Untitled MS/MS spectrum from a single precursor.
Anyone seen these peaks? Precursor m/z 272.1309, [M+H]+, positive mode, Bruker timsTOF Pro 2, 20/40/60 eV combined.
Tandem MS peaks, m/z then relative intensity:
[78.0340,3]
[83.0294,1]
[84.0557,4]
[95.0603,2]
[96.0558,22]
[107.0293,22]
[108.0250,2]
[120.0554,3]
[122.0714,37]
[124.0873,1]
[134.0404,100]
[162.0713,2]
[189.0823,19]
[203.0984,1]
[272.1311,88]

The [M+H]+ assignment implies a neutral mass of 272.1309 - 1.0073 = 271.1236 Da.
Formula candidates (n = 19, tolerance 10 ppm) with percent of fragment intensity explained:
C14H14FN5 +1.1 ppm, 100%
C11H15F2N5O -3.1 ppm, 91%
C7H19FN5O3P +9.8 ppm, 58%
Fragment-based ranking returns C14H14FN5; error = +1.1 ppm, RDBE = 10.
Product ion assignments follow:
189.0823 C11H10FN2+, loss of C3H5N3
134.0404 C8H5FN+, loss of C6H10N4
122.0714 C6H8N3+, loss of C8H7FN2
107.0293 C7H4F+, loss of C7H11N5
96.0558 C4H6N3+, loss of C10H9FN2
Explained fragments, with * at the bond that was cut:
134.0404 *Cc1cc(C#N)ccc1F
122.0714 *C1CCc2ncnn2C1
107.0293 *Cc1cc(*)ccc1F
Output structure N#Cc1ccc(F)c(CNC2CCc3ncnn3C2)c1, formula C14H14FN5.
Be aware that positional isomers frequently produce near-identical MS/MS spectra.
